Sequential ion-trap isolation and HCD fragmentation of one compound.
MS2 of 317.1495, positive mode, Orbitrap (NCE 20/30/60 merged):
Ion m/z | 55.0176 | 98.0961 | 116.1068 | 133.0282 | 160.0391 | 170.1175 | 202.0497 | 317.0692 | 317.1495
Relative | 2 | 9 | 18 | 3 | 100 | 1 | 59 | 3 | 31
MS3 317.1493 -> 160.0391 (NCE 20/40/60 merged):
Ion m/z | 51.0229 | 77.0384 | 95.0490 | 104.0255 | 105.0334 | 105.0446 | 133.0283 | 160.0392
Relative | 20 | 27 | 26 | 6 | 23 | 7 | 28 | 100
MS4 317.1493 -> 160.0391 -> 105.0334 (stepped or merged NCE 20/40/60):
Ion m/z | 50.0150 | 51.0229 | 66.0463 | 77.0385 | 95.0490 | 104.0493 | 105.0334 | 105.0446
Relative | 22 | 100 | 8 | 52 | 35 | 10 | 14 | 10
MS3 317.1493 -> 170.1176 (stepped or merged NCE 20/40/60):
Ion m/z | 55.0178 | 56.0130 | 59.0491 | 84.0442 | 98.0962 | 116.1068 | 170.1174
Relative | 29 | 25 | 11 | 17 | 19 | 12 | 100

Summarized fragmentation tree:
C17H21N2O4+ -(C8H15NO2)-> C9H6NO2+ -(C2HNO)-> C7H5O+
C17H21N2O4+ -(C8H5NO2)-> C9H16NO2+
1. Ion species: [M+H]+
2. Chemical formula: C17H20N2O4
3. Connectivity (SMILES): O=C(CCN1C(=O)c2ccccc2C1=O)N1CC(C)OC(C)C1
